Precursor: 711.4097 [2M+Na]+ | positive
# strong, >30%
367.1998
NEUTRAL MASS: 344.2100
FORMULA: C20H28N2O3
PRECURSOR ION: C40H56N4NaO6+
FRAGMENTS: 367.1998 C20H28N2NaO3+
INSTRUMENT: Bruker timsTOF Pro 2
COLLISION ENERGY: 20 eV
CCS: 256.3
